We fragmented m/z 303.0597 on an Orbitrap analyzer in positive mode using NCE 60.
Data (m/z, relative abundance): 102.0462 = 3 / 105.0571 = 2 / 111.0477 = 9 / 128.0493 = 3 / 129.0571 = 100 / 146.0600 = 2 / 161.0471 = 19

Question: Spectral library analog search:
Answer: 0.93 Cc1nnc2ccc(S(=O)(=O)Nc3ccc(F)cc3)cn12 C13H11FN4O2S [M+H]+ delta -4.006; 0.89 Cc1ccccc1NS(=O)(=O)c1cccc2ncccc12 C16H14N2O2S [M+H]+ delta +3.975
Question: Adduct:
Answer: [M+H]+
Question: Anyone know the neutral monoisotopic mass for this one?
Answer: 302.0525
Question: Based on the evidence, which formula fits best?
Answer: C15H11FN2O2S
Question: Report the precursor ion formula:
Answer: C15H12FN2O2S+
Question: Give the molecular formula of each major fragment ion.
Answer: 129.0571 C9H7N+
Question: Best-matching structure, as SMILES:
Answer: O=S(=O)(Nc1cccc(F)c1)c1ccc2ncccc2c1
